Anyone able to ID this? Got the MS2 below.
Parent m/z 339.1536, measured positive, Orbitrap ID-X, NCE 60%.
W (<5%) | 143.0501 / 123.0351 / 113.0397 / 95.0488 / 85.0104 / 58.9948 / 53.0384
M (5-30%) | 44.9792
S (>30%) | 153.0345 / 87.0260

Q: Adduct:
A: [M+H]+
Q: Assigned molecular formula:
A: C17H23FN2O2S
Q: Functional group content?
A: amide; methoxy; tertiary amine; thioether; benzene ring; aryl fluoride
Q: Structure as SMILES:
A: N1(C2CCSC2)CCCN(C(=O)c2ccc(OC)c(F)c2)CC1
